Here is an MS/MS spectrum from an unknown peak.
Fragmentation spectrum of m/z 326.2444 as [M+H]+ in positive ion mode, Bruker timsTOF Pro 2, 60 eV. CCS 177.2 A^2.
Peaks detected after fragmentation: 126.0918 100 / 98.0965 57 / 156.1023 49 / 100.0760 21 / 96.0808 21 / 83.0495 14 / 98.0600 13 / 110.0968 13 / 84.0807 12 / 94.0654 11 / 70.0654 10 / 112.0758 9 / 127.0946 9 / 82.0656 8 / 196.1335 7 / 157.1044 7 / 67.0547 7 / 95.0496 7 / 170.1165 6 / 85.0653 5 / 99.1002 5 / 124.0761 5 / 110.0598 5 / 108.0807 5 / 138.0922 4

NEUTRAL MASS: 325.2365
PRECURSOR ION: C17H32N3O3+
FRAGMENTS: 156.1023 C8H14NO2+; 126.0918 C7H12NO+; 100.0760 C5H10NO+; 98.0965 C6H12N+; 96.0808 C6H10N+
DIAGNOSTIC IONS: 100.0760 = methylene-morpholinium; 84.0807 = tetrahydropyridinium (piperidine type)
FORMULA: C17H31N3O3
RDBE: 4
GROUPS: amide; secondary amine; tertiary amine; piperidine; morpholine
SMILES: CNCC1CCCN(C(=O)C2CCC(CN3CCOCC3)O2)C1
